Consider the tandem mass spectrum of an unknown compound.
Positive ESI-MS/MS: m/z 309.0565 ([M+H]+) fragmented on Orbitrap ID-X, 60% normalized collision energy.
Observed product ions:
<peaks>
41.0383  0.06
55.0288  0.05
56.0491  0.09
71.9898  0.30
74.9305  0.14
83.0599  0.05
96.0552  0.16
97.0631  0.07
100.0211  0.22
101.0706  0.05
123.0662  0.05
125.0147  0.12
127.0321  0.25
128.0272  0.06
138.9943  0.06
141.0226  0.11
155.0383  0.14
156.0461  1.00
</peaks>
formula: C13H13ClN4OS
groups: ketone; guanidine; thioether; benzene ring; aryl chloride
smiles: N1=C(SCC(=O)c2ccc(Cl)cc2)N2CCCN=C2N1
